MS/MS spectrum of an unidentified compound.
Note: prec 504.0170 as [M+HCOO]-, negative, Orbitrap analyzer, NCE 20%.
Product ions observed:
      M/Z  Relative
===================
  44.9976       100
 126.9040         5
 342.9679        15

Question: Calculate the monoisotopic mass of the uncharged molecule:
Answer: 459.0192
Question: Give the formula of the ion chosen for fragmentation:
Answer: C19H15IN5O4-
Question: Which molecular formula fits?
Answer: C18H14IN5O2
Question: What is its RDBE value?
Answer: 14
Question: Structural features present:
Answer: methoxy; nitrile; benzene ring
Question: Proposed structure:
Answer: c1cccc(C#N)c1COc1c(I)cc(C=Nn2cnnc2)cc1OC
